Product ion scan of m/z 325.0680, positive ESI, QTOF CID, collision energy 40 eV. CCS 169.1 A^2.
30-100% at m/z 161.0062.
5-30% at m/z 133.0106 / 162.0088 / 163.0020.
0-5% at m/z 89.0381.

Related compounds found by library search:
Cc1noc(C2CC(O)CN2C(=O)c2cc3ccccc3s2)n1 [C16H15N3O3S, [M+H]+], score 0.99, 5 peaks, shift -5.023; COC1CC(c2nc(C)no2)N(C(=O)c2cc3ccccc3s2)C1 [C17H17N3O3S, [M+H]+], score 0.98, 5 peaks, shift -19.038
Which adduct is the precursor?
[M+H]+
Mass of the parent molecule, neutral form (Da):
324.0602
Which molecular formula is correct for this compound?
C14H16N2O3S2
Exercise: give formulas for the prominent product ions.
161.0062 C9H5OS+, 133.0106 C8H5S+
Tentative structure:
NS(=O)(=O)CC1CCN(C(=O)c2cc3ccccc3s2)C1
